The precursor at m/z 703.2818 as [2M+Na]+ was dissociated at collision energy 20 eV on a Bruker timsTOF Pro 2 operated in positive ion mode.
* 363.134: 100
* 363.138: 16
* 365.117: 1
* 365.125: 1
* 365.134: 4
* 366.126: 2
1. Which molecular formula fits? C16H24N2O4S
2. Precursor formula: C32H48N4NaO8S2+
